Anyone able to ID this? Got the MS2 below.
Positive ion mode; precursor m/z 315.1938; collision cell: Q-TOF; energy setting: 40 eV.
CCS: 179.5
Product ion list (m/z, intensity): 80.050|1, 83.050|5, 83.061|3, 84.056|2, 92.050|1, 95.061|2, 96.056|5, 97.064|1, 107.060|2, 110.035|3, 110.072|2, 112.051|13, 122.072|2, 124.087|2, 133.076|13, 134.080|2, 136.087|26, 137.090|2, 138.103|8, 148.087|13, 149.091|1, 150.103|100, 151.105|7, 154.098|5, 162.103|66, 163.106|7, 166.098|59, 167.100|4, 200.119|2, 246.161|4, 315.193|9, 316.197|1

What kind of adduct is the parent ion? [M+H]+
What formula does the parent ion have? C16H23N6O+
What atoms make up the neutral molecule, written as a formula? C16H22N6O
Substructures: aniline nitrogen; pyrimidine
Structure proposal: Cc1cc(NCC2CCOC2c2nnc(C)[nH]2)nc(C2CC2)n1
